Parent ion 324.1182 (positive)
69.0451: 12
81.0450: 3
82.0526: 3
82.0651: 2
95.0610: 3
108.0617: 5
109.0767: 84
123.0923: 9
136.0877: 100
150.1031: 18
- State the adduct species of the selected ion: [M+H]+
- Predicted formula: C15H18FN3O2S
- Anyone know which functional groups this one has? sulfonamide, benzene ring, pyrimidine, aryl fluoride
- Structure, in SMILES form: Cc1cc(F)cc(S(=O)(=O)Nc2cnc(C(C)(C)C)nc2)c1
- Instrument: Bruker timsTOF Pro 2
- CE: 60 eV
- CCS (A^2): 179.6
